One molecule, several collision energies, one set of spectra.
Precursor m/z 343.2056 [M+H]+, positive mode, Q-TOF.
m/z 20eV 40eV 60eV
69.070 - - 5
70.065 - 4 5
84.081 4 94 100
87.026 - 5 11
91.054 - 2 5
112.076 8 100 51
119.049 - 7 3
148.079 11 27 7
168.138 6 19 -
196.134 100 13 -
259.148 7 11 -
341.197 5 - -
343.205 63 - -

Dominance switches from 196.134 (C11H18NO2+) to 84.081 (C5H10N+) across the collision energy range.
Which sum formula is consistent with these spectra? C17H30N2O3S. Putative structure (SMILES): CCC(C)C(=O)N1CCCC(C(=O)N2CCS(=O)C(C)C2C)C1.
